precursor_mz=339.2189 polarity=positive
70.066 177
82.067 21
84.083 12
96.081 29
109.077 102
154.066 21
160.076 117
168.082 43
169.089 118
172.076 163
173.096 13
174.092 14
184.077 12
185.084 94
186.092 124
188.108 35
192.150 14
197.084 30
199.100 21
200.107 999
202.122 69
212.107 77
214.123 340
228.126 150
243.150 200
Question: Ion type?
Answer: [M+H]+
Question: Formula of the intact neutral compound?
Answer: C20H26N4O
Question: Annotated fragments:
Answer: 243.150 C15H19N2O+; 214.123 C14H16NO+; 200.107 C13H14NO+
Question: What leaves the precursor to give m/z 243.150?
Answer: C5H8N2
Question: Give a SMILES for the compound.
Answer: COc1ccc2[nH]cc(C3CCN(CCc4ccnn4C)CC3)c2c1
Question: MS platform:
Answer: Bruker timsTOF Pro 2
Question: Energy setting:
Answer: 40 eV
Question: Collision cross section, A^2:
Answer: 185.7
